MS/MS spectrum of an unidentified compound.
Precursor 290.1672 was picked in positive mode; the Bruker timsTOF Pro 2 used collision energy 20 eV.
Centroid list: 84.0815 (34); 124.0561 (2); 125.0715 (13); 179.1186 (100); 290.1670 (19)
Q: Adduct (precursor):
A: [M+H]+
Q: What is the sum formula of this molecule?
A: C16H20FN3O
Q: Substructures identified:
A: amide, aniline nitrogen, nitrile, benzene ring, piperidine, aryl fluoride
Q: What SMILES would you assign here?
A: N#CCCCC(=O)N1CCC(Nc2ccccc2F)CC1
